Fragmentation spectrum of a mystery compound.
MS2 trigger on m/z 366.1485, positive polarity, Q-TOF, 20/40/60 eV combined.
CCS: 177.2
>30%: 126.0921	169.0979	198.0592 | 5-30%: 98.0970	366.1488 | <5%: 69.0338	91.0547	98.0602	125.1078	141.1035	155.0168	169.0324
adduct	[M+H]+
formula	C17H23N3O4S
smiles	CC(CN1CCCC1=O)NC(=O)N1CCS(=O)(=O)c2ccccc2C1
